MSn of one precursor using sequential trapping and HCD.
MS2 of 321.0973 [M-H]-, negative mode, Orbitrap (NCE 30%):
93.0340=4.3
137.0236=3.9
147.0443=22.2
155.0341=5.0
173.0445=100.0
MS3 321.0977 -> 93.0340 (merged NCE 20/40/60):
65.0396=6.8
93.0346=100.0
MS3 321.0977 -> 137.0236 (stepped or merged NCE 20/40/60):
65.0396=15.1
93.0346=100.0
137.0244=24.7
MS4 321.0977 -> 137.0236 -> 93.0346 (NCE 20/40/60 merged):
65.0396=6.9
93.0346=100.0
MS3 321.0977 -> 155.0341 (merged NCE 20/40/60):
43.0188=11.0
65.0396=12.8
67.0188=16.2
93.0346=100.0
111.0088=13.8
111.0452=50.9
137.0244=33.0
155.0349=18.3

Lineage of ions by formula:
C16H17O7- -(C10H12O6)-> C6H5O-
C16H17O7- -(C9H12O4)-> C7H5O3- -(CO2)-> C6H5O-
C16H17O7- -(C9H10O3)-> C7H7O4-
Formula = C16H18O7
Smiles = OC1CC(O)(C(=O)O)CC(O)C1OC(=O)C=Cc1ccccc1
Name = 4-O-Cinnamoylquinic acid
